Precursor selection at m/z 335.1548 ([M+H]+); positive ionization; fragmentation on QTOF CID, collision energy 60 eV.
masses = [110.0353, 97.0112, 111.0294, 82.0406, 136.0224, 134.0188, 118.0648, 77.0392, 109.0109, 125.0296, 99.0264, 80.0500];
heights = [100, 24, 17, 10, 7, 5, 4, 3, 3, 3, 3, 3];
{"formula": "C16H22N4O2S", "smiles": "CC1CN(C(=O)Nc2cnn(C(C)C)c2)CC(c2ccsc2)O1", "name": "2-methyl-N-[1-(propan-2-yl)-1H-pyrazol-4-yl]-6-(thiophen-3-yl)morpholine-4-carboxamide"}
